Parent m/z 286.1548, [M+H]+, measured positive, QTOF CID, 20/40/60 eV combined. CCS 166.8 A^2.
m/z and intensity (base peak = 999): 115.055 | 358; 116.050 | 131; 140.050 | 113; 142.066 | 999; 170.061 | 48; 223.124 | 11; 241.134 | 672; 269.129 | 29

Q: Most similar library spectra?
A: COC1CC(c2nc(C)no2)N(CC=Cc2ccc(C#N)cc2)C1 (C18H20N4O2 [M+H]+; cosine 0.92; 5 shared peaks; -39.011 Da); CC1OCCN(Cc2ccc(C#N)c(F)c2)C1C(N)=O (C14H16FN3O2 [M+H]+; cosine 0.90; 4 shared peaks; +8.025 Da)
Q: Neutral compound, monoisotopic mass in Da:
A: 285.1477
Q: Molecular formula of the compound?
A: C16H19N3O2
Q: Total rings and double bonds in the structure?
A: 9
Q: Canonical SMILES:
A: CCCC(NC(=O)c1nccc2c(C)cccc12)C(N)=O
